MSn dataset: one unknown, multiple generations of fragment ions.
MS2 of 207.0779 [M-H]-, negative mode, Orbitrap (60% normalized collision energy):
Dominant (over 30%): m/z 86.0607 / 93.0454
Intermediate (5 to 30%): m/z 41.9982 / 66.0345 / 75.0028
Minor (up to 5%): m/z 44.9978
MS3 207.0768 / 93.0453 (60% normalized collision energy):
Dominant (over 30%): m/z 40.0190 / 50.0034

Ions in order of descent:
C10H11N2O3-, minus C5H6O3 gives C5H5N2-
1. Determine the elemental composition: C10H12N2O3
2. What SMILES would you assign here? CC(C)C(=O)Nc1cc(C(=O)O)ccn1
3. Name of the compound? 2-isobutyramidoisonicotinic acid
